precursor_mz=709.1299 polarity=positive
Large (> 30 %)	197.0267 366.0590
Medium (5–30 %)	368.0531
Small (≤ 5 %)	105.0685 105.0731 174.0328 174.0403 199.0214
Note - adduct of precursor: [2M+Na]+. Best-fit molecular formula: C18H17NO2S2. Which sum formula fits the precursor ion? C36H34N2NaO4S4+. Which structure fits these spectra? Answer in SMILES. Cc1cccc(CS(=O)(=O)Cc2csc(-c3ccccc3)n2)c1. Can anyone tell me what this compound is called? 4-{[(3-methylphenyl)methanesulfonyl]methyl}-2-phenyl-1,3-thiazole. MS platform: Bruker timsTOF Pro 2. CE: 60 eV. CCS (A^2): 250.3.
